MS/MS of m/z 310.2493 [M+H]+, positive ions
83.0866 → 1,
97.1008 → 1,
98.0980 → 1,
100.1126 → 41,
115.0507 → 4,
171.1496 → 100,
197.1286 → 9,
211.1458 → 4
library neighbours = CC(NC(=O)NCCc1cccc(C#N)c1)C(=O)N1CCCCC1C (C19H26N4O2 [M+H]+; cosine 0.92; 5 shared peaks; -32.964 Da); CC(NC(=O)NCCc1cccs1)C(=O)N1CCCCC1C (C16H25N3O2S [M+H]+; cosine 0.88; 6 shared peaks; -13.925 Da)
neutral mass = 309.2416
formula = C17H31N3O2
smiles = CC(NC(=O)NC1CCCCCC1)C(=O)N1CCCCC1C
instrument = Bruker timsTOF Pro 2
collision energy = 20/40/60 eV combined
ccs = 262.2
